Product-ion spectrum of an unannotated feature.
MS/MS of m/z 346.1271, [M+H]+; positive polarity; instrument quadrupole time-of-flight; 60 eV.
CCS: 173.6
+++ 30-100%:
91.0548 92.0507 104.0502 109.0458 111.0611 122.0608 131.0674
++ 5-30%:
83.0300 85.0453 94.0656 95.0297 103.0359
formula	C16H18F3NO4
name	rac-2-{3-[(1R,2S)-2-(trifluoromethyl)cyclohexaneamido]phenoxy}acetic acid
smiles	O=C(O)COc1cccc(NC(=O)C2CCCCC2C(F)(F)F)c1
